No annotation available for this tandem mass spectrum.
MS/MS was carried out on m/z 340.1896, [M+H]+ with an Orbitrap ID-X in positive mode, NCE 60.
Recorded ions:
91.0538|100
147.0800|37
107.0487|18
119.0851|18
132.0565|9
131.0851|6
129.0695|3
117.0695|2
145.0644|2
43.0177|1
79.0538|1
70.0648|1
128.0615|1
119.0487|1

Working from [M+H]+: M = 340.1896 - 1.0073 = 339.1823 Da.
Elemental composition C21H25NO3 (-3.3 ppm, RDBE 10), picked from 16 formulas within 5 ppm.
MS2 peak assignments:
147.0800 C10H11O+, loss of C11H15NO2
132.0565 C9H8O+, loss of C12H18NO2
131.0851 C10H11+, loss of C11H15NO3
119.0851 C9H11+, loss of C12H15NO3
107.0487 C7H7O+, loss of C14H19NO2
91.0538 C7H7+, loss of C14H19NO3; benzyl/tropylium
Portions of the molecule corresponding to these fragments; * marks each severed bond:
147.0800 *C1CCCOc2ccccc21
131.0851 *C(*)(C)CCc1ccccc1
107.0487 *COc1ccccc1*
91.0538 *Cc1ccccc1
So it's CC(O)(CCc1ccccc1)C(=O)NC1CCCOc2ccccc21, which fits C21H25NO3.
